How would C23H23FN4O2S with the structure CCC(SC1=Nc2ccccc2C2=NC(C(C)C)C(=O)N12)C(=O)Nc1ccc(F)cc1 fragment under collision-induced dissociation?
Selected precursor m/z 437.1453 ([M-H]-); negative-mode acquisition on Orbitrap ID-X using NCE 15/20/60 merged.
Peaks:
strong (>30%): 215.0157 [C10H5N3OS-] 258.0703 [C13H12N3OS-] 335.1312
medium (5-30%): 110.0407 [C6H5FN-] 176.0284 [C8H6N3S-] 184.0511 [C10H6N3O-] 199.0381 210.0388 216.0233 [C10H6N3OS-] 242.0388 [C12H8N3OS-] 242.0931 253.0897 291.0694 292.0772 300.1171 [C16H18N3OS-]
weak (<5%): 238.0785
